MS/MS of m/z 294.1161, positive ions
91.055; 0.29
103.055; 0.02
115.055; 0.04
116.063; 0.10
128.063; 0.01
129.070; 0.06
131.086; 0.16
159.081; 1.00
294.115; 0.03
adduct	[M+H]+
formula	C15H19NO3S
fragments	159.081 C11H11O+; 131.086 C10H11+; 91.055 C7H7+
smiles	c1cc2c(cc1C(=O)N1CCS(=O)(=O)CC1)CCCC2
instrument	Bruker timsTOF Pro 2
collision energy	stepped 20/40/60 eV
ccs	172.2
